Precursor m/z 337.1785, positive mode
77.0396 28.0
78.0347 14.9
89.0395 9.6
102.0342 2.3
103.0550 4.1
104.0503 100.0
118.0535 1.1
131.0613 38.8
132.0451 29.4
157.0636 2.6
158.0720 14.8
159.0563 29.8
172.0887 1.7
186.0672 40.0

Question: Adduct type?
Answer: [M+H]+
Question: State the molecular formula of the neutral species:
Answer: C18H20N6O
Question: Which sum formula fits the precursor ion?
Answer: C18H21N6O+
Question: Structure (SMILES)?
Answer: Cc1cc(C(=O)N2CCCC(n3cccn3)C2)ccc1-n1cncn1
Question: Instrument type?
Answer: Bruker timsTOF Pro 2
Question: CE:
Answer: 60 eV
